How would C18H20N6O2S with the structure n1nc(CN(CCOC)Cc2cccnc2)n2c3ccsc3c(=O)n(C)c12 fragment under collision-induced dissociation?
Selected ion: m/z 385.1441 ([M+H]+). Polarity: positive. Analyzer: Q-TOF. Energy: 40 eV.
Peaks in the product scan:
>30%	179.1183 [C10H15N2O+] / 92.0503 [C6H6N+]
5-30%	219.0342 [C9H7N4OS+] / 150.0015
CCS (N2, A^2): 185.2
